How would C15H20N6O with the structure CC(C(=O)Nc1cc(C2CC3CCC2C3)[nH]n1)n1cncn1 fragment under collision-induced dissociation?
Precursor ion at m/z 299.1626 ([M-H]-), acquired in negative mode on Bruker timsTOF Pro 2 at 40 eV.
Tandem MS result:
# dominant (>30%)
176.1195 [C10H14N3-] 202.0988 [C11H12N3O-]
# intermediate (5-30%)
68.0261 [C2H2N3-] 230.1289 [C13H16N3O-] 299.1633 [C15H19N6O-]
# minor (<5%)
96.0581 [C4H6N3-] 122.0363 [C5H4N3O-]
Collision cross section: 178.8
